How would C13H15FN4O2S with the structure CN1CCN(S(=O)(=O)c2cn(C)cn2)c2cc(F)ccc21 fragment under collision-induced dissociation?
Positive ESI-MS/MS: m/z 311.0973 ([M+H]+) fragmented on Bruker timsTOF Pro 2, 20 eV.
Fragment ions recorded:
tall (above 30% of base peak): 165.0829 [C9H10FN2+], 147.0230, 83.0613 [C4H7N2+]
medium (5-30%): 247.1361
Collision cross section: 165.2
